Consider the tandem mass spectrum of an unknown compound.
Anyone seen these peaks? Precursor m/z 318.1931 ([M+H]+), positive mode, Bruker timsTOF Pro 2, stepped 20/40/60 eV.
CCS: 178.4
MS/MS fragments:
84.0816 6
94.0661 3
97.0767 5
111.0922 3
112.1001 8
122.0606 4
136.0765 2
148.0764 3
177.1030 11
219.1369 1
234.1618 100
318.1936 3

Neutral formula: C16H23N5O2
Top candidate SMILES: n1oc(C(C)N2CCN(Cc3ccnc(OC)c3)CC2)nc1C
